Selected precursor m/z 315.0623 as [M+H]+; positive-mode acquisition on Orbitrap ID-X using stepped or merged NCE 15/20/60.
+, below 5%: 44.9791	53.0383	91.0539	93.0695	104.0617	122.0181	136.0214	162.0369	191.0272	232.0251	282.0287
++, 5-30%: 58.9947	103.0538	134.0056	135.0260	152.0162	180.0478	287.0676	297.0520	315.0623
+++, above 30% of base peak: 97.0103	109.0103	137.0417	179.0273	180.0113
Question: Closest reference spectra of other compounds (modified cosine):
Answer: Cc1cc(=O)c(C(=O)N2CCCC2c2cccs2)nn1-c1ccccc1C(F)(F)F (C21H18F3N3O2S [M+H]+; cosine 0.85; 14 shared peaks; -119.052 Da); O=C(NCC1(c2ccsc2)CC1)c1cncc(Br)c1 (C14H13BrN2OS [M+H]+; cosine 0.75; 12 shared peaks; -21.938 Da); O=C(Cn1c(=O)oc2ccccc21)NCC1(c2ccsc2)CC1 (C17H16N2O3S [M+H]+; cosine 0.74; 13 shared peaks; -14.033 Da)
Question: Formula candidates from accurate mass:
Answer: C16H14N2OS2 (+0.9 ppm), C13H15O7P (-1.6 ppm), C10H12Cl2N8 (-3.7 ppm); 41 CHNOPSFCl formulas within 5 ppm
Question: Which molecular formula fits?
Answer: C16H14N2OS2
Question: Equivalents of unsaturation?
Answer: 11
Question: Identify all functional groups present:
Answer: amide; benzene ring; thiophene; thiazole
Question: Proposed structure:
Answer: O=C(NCC1(c2ccsc2)CC1)c1nc2ccccc2s1
